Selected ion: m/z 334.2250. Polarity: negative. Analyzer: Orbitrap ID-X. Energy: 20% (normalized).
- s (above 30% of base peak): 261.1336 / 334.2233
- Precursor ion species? [M-H]-
- Which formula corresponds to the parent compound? C17H29N5O2
- Please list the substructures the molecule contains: urea; pyridine
- Top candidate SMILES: CCN(CC)C(=O)Nc1cc(NC(=O)N(CC)CC)c(C)nc1C
